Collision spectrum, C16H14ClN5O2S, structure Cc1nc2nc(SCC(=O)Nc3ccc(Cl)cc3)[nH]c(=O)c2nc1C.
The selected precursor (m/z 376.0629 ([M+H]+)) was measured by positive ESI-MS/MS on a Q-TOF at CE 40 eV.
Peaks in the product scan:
107.061:49 133.053:4 134.072:30 140.027:6 162.067:100 164.029:15 192.023:21[C8H6N3OS+] 221.050:39[C9H9N4OS+] 249.044:27[C10H9N4O2S+]
Ion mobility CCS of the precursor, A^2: 190.9
